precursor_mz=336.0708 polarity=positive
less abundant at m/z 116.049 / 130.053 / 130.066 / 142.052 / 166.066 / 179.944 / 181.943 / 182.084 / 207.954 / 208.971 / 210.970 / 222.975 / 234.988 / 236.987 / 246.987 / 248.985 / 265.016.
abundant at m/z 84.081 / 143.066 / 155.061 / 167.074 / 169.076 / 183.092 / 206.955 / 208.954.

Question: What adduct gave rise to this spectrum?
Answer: [M+H]+
Question: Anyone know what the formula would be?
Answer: C15H18BrN3O
Question: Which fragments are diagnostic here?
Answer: 84.081 = tetrahydropyridinium (piperidine type)
Question: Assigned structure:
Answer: c1cc(Br)cc(C#N)c1N1CCCC(NC(=O)CC)C1
Question: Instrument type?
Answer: Bruker timsTOF Pro 2
Question: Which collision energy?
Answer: 60 eV
Question: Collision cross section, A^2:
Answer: 169.4
